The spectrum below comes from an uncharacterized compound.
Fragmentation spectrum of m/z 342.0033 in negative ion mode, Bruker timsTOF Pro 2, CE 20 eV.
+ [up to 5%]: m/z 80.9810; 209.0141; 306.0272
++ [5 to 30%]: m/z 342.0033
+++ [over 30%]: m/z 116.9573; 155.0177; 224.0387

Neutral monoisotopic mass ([M-H]-): 342.0033 + 1.0073 = 343.0106 Da
113 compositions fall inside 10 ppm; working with C14H14ClNO3S2 (+0.6 ppm; RDBE 8).
Fragments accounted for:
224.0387 C10H10NO3S-, loss of C4H3ClS
155.0177 C7H7O2S-, loss of C7H6ClNOS
116.9573 C4H2ClS-, loss of C10H11NO3S
80.9810 C4HS-, loss of C10H12ClNO3S
The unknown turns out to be 5-chloro-N-[1-(4-methanesulfonylphenyl)ethyl]thiophene-2-carboxamide; its formula is C14H14ClNO3S2 and its SMILES is CC(NC(=O)c1ccc(Cl)s1)c1ccc(S(C)(=O)=O)cc1.
